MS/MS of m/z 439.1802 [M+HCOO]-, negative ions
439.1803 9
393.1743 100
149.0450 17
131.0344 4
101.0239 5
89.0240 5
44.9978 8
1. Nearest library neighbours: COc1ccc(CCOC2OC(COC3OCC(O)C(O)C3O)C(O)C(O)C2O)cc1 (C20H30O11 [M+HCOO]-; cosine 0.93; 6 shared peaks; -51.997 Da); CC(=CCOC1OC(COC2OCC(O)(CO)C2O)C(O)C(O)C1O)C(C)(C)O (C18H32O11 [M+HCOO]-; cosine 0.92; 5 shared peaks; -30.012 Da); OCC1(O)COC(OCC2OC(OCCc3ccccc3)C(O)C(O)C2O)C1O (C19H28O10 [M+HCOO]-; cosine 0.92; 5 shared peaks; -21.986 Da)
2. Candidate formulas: C16H25F3N4O4 (-2.0 ppm), C23H32Cl2O (-2.6 ppm), C17H30O10 (-4.8 ppm); 47 CHNOPSFCl formulas within 5 ppm
3. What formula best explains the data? C17H30O10
4. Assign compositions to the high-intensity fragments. 393.1743 C17H29O10-; 149.0450 C5H9O5-; 131.0344 C5H7O4-; 101.0239 C4H5O3-; 89.0240 C3H5O3-; 44.9978 CHO2-
5. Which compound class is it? Lipids and lipid-like molecules > Fatty Acyls > Fatty acyl glycosides
6. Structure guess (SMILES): CCC=CCCOC1OC(COC2OCC(O)C(O)C2O)C(O)C(O)C1O
7. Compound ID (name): (Z)-3-Hexenylvicianoside
8. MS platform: Orbitrap ID-X
9. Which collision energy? NCE 15
